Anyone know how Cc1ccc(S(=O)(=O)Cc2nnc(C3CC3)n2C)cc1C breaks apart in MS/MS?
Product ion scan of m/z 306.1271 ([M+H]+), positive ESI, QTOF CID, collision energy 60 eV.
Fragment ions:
big peaks (over 30%)	122.0718 [C6H8N3+], 136.0876 [C7H10N3+]
mid-size peaks (5 to 30%)	78.0344, 81.0455 [C4H5N2+], 95.0610, 97.0635, 110.0717 [C5H8N3+]
small peaks (up to 5%)	82.0655, 96.0560 [C4H6N3+], 96.0686, 111.0792, 121.0644, 134.0723 [C7H8N3+]
CCS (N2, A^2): 174.6
